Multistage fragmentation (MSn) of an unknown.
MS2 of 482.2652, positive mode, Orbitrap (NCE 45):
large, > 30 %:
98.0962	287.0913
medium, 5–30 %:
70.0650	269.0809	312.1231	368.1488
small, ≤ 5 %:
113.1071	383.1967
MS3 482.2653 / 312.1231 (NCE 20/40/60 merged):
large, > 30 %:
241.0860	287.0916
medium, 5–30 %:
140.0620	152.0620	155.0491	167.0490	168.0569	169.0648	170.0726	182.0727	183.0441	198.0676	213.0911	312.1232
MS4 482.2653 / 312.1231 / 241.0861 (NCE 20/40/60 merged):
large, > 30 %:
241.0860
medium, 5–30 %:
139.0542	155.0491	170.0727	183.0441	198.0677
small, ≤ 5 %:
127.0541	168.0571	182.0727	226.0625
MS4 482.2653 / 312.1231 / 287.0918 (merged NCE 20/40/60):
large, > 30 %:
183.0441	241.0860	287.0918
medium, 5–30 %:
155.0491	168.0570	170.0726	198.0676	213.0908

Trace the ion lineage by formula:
C27H36N3O5+, minus C9H18N2O gives C18H18NO4+, minus C3H5NO gives C15H13O3+
Question: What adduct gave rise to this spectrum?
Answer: [M+H]+
Question: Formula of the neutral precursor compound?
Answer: C27H35N3O5
Question: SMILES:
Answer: CCC(=O)N1CCOc2c(cc(-c3cc(OC)cc(OC)c3)cc2C(=O)NC2CCCN(C)C2)C1
